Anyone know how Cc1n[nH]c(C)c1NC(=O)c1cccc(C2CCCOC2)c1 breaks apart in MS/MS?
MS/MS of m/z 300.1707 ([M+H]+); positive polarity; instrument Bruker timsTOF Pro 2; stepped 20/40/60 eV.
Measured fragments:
strong (>30%): 300.1716 [C17H22N3O2+]
medium (5-30%): 91.0550 [C7H7+] 115.0553 [C9H7+] 117.0707 [C9H9+] 128.0631 [C10H8+] 145.1024 [C11H13+] 171.0818 [C12H11O+] 189.0922 [C12H13O2+] 282.1609 [C17H20N3O+]
weak (<5%): 105.0709 [C8H9+] 110.0723 [C5H8N3+] 119.0503 [C8H7O+] 136.0516 [C6H6N3O+] 143.0866 [C11H11+] 270.1612 [C16H20N3O+]
Collision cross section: 184.8
